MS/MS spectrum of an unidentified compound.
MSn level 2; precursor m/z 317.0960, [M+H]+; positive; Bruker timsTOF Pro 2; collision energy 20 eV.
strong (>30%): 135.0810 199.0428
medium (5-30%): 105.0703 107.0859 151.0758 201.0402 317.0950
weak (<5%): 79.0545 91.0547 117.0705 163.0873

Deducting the [M+H]+ adduct from the precursor gives 317.0960 - 1.0073 = 316.0887 Da.
Formula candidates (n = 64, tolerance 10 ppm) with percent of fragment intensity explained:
C9H16N8OS2 -0.4 ppm, 100%
C14H10F2N6O +1.0 ppm, 100%
C16H16N2O3S +1.8 ppm, 100%
C12H16N2O8 -6.1 ppm, 100%
C16H16N2O3S and C12H16N2O8 explain the fragments about equally well. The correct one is C16H16N2O3S (+1.8 ppm, RDBE 10).
Major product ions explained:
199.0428 C9H11O3S+, loss of C7H6N2
135.0810 C9H11O+, loss of C7H6N2O2S
117.0705 C9H9+, loss of C7H8N2O3S
107.0859 C8H11+, loss of C8H6N2O3S
105.0703 C8H9+, loss of C8H8N2O3S
91.0547 C7H7+, loss of C9H10N2O3S
Cleaved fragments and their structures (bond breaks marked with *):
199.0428 *S(=O)(=O)c1ccc(OC)c(C)c1C
135.0810 *c1ccc(OC)c(C)c1C
107.0859 *c1ccc(*)c(C)c1C
105.0703 *c1ccc(*)c(C)c1C
Compound: COc1ccc(S(=O)(=O)n2cnc3ccccc32)c(C)c1C; Formula: C16H16N2O3S
